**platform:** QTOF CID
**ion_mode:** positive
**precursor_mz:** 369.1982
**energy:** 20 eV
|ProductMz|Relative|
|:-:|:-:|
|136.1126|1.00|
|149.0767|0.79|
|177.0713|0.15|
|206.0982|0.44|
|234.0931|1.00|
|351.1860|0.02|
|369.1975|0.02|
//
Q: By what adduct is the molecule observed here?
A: [M+H]+
Q: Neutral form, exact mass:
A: 368.1900
Q: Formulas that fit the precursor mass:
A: C13H28N4O8 (+0.6 ppm), C22H25FN2O2 (+2.5 ppm), C14H30ClFN6S (-4.3 ppm), C15H30F2N4S2 (+8.0 ppm); 52 CHNOPSFCl formulas within 10 ppm
Q: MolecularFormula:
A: C22H25FN2O2
Q: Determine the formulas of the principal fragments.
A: 234.0931 C13H13FNO2+, 149.0767 C10H10F+, 136.1126 C9H14N+
Q: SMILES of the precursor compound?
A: Cc1cc(C)c(NC(=O)CNC(=O)C2(c3cccc(F)c3)CCC2)c(C)c1
